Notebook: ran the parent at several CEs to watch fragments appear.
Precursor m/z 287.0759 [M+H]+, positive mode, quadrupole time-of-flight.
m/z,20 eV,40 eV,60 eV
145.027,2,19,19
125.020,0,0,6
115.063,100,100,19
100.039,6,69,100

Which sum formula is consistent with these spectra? C11H9F3N4O2. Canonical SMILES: COc1nc(NC(=O)Cc2cc(F)c(F)cc2F)n[nH]1. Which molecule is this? N-(5-methoxy-1H-1,2,4-triazol-3-yl)-2-(2,4,5-trifluorophenyl)acetamide.
